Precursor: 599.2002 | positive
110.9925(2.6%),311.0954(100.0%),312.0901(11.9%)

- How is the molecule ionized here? [2M+Na]+
- So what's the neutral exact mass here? 288.1045
- Composition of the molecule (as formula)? C14H16N4OS
- Instrument: Bruker timsTOF Pro 2
- Collision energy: 40 eV
- Collision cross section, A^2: 261.1
